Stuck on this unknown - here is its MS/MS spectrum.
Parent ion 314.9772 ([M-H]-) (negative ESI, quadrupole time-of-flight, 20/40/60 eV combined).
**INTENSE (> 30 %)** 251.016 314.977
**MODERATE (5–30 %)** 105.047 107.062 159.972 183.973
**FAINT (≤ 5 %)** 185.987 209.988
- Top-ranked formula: C12H10Cl2N2O2S
- Functional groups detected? aniline nitrogen; sulfonamide; benzene ring; pyridine; aryl chloride
- State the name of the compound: 3,4-dichloro-N-(4-methylpyridin-2-yl)benzene-1-sulfonamide
- What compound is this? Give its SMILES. Cc1ccnc(NS(=O)(=O)c2ccc(Cl)c(Cl)c2)c1
